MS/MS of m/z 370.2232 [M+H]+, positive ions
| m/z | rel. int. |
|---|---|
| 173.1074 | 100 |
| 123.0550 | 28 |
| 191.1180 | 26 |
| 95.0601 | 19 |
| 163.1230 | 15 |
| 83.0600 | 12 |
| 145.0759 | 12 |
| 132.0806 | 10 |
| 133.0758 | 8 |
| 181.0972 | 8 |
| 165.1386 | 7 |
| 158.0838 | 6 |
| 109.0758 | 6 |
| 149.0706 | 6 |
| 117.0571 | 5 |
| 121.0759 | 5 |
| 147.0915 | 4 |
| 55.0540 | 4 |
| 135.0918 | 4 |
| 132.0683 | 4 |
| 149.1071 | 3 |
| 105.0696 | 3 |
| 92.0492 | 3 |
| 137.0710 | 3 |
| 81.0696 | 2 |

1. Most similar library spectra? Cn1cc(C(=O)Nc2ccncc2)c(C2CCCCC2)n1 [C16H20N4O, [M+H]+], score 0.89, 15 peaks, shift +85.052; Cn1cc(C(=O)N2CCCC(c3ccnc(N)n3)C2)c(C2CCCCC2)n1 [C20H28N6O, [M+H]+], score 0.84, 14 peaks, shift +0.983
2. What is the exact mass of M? 369.2165
3. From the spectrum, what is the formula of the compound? C20H27N5O2
4. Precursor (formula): C20H28N5O2+
5. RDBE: 10
6. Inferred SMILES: Cn1cc(C(=O)Nc2ccc(N3CCOCC3)cn2)c(C2CCCCC2)n1
7. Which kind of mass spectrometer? Orbitrap ID-X
8. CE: NCE 60%
